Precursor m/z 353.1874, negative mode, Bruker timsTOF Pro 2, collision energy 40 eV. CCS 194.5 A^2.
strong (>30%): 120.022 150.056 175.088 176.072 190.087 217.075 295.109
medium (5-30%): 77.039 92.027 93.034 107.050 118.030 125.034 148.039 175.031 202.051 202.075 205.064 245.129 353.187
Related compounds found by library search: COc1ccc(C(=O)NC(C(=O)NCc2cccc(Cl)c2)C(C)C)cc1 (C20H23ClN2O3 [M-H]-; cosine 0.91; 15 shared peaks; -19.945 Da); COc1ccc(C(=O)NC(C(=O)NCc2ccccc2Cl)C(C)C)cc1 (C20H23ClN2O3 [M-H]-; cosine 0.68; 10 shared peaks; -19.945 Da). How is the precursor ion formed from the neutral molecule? [M-H]-. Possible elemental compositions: C21H26N2O3 (+0.9 ppm), C16H27ClN6O (+3.4 ppm), C18H33ClF2S (-3.6 ppm), C18H30N2O3S (-8.6 ppm); 45 CHNOPSFCl formulas within 10 ppm. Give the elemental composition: C21H26N2O3. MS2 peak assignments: 190.087 C11H12NO2-; 175.088 C10H11N2O-; 120.022 C7H4O2-. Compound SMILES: c1(C(C)NC(=O)C(NC(=O)c2ccc(OC)cc2)C(C)C)ccccc1.
